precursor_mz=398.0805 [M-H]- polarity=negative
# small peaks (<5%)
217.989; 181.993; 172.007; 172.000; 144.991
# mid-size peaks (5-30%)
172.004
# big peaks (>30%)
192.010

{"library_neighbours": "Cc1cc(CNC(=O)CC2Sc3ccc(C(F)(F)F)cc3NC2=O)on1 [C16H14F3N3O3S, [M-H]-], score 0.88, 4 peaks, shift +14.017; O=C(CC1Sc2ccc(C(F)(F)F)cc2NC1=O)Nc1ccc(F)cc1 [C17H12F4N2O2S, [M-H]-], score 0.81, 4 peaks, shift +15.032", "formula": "C17H16F3N3O3S", "fragments": "192.010 C7H5F3NS-", "rdbe": "10", "smiles": "Cc1noc(C)c1CNC(=O)CC1Sc2ccc(C(F)(F)F)cc2NC1=O", "instrument": "Bruker timsTOF Pro 2", "collision_energy": "40 eV", "ccs": "195.4"}
